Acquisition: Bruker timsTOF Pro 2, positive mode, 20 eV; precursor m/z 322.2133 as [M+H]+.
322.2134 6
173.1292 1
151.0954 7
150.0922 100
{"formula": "C17H27N3O3", "groups": "amide, alcohol, methoxy, tertiary amine, pyridine, piperidine", "name": "2-{3-hydroxy-1-[(6-methoxy-2,4-dimethylpyridin-3-yl)methyl]piperidin-3-yl}-N-methylacetamide", "smiles": "CNC(=O)CC1(O)CCCN(Cc2c(C)cc(OC)nc2C)C1"}
